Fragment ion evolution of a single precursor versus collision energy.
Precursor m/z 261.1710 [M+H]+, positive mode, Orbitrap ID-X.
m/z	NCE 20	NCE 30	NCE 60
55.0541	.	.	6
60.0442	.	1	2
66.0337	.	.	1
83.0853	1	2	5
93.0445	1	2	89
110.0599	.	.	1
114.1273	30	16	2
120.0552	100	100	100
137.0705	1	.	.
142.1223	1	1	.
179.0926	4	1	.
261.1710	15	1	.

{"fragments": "120.0552 C6H6N3+, 114.1273 C7H16N+, 93.0445 C5H5N2+", "formula": "C14H20N4O", "smiles": "CN(C(=O)C1NCc2ncncc21)C1CCCCC1"}
